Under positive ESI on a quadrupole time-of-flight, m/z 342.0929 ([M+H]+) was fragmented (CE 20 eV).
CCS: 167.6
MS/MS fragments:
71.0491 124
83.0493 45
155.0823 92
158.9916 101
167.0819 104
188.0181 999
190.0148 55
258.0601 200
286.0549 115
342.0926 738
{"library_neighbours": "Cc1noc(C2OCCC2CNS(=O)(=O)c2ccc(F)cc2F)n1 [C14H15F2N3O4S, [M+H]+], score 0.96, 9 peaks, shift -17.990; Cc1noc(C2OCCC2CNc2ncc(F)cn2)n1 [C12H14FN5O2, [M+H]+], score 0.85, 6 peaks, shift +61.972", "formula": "C14H16FN3O4S", "fragments": "258.0601 C11H13FNO3S+, 188.0181 C7H7FNO2S+, 167.0819 C8H11N2O2+, 158.9916 C6H4FO2S+, 83.0493 C5H7O+, 71.0491 C4H7O+", "groups": "sulfonamide; benzene ring; aryl fluoride", "smiles": "Cc1noc(C2OCCC2CNS(=O)(=O)c2ccccc2F)n1"}
